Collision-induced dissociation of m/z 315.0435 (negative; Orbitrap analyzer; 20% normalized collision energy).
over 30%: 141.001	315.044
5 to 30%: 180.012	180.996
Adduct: [M-H]-
Formula: C15H12N2O4S
Smiles: O=C1NN=C(CS(=O)(=O)c2ccccc2)Oc2ccccc21
